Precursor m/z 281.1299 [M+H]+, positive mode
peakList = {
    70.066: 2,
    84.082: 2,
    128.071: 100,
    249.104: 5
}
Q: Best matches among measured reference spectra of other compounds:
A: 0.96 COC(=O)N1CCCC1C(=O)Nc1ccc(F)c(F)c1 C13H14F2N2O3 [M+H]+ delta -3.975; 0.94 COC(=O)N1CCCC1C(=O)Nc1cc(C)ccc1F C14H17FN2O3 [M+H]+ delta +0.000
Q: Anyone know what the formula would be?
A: C14H17FN2O3
Q: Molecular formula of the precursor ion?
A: C14H18FN2O3+
Q: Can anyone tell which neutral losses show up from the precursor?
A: CH4O (methanol) to 249.104
Q: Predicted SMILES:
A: COC(=O)N1CCCC1C(=O)Nc1ccc(F)cc1C
Q: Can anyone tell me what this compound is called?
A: methyl 2-[(4-fluoro-2-methylphenyl)carbamoyl]pyrrolidine-1-carboxylate
Q: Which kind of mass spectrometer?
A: Bruker timsTOF Pro 2
Q: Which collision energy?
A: 20 eV
Q: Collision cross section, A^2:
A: 162.9
